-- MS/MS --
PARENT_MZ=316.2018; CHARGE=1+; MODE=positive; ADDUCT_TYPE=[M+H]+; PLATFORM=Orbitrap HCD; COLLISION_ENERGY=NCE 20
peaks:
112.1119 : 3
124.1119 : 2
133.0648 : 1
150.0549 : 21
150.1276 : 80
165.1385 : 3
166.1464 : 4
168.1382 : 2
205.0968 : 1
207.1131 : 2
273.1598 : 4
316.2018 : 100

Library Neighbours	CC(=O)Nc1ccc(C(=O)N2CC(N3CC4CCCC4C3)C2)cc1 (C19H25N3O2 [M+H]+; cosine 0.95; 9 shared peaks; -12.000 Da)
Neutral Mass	315.1947
Formula	C18H25N3O2
Fragments	273.1598 C16H21N2O2+, 166.1464 C10H18N2+, 150.1276 C10H16N+, 150.0549 C8H8NO2+
Rdbe	8
Smiles	CCOc1ccc(C(=O)N2CC(N3CC4CCCC4C3)C2)cn1
